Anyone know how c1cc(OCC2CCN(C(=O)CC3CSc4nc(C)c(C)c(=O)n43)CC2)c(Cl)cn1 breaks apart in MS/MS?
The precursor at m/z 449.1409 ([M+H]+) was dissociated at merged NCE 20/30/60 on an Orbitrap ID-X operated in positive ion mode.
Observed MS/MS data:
- intense: 195.0585, 223.0535
- moderate: 136.0755, 164.1069, 293.1053, 449.1405
- faint: 98.0963, 130.0053, 135.0677, 162.0786, 181.0429
